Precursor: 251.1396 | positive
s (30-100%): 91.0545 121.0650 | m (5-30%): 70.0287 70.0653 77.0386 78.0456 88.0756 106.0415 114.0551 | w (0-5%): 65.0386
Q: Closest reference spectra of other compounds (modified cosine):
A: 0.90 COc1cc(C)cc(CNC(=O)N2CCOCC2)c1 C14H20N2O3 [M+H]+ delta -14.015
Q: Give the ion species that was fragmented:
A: [M+H]+
Q: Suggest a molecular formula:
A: C13H18N2O3
Q: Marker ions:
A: 91.0545 = benzyl/tropylium, 77.0386 = phenyl
Q: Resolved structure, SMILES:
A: COc1cccc(CNC(=O)N2CCOCC2)c1
Q: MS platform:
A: Bruker timsTOF Pro 2
Q: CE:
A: 40 eV
Q: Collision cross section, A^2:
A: 157.9
